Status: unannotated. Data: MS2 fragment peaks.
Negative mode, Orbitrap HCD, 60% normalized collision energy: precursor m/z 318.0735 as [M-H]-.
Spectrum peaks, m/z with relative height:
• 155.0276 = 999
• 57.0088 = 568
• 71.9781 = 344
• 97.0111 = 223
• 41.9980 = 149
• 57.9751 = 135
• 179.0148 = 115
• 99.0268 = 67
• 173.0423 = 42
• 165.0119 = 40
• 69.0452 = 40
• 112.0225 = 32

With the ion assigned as [M-H]-, the free molecule has mass 318.0735 + 1.0073 = 319.0808.
Considering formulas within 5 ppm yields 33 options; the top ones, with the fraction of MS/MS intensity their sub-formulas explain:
C14H19ClFNO2S -0.4 ppm, 64%
C15H17N3OS2 -1.7 ppm, 99%
C12H15F2N3O3S +1.7 ppm, 99%
C9H16F3N3O4S -1.8 ppm, 97%
C7H16ClF2N7OS +4.4 ppm, 97%
Coverage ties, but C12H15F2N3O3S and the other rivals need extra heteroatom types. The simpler C15H17N3OS2 is right (-1.7 ppm; RDBE 9).
What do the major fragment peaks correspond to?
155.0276 C6H7N2OS-, loss of C9H9NS
97.0111 C5H5S-, loss of C10H11N3OS
71.9781 CN2S-, loss of C14H16NOS
57.0088 CHN2O-, loss of C14H15NS2
41.9980 CNO-, loss of C14H16N2S2; cyanate
Which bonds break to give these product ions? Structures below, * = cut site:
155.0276 *NNC(=O)c1csc(C)c1
97.0111 *c1csc(C)c1
57.0088 *NNC(*)=O
Solution: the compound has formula C15H17N3OS2 and SMILES Cc1cc(C(=O)NNC(=S)NC(C)c2ccccc2)cs1.
Exact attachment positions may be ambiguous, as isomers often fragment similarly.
